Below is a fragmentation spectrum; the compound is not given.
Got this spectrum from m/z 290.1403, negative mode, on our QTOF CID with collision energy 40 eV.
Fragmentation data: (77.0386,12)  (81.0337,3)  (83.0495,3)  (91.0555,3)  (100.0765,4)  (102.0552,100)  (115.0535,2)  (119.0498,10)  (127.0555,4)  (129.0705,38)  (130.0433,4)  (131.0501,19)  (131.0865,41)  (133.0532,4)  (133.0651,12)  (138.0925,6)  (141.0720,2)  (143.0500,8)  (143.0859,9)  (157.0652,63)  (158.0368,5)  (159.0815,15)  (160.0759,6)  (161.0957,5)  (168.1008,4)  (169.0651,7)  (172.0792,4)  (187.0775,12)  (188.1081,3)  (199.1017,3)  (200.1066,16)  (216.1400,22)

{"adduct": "[M-H]-", "neutral_mass": "291.1471", "precursor_ion": "C16H20NO4-", "formula": "C16H21NO4", "smiles": "CCN(CC(=O)O)C(=O)C1CCCOC1c1ccccc1"}
